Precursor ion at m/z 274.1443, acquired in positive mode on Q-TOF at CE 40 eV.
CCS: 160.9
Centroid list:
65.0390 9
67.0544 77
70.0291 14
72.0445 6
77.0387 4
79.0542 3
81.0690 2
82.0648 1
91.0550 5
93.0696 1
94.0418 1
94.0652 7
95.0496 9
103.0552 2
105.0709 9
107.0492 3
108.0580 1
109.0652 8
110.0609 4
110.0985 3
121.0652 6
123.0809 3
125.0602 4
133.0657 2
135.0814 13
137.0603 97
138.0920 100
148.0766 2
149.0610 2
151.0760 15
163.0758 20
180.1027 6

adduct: [M+H]+
formula: C16H19NO3
smiles: COc1ccc2c(c1)OCCN(C(=O)C1CC=CC1)C2
name: 4-(cyclopent-3-ene-1-carbonyl)-8-methoxy-2,3,4,5-tetrahydro-1,4-benzoxazepine
